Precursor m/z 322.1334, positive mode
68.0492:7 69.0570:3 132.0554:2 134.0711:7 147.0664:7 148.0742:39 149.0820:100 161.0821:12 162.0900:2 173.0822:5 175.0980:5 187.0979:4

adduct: [M+H]+
formula: C14H19N5O2S
precursor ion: C14H20N5O2S+
fragments: 161.0821 C8H9N4+, 149.0820 C7H9N4+, 148.0742 C7H8N4+
smiles: c1(C)cc2c(N3CCN(S(=O)(=O)C4CC4)CC3)nccn2n1
instrument: Orbitrap ID-X
collision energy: 60% (normalized)
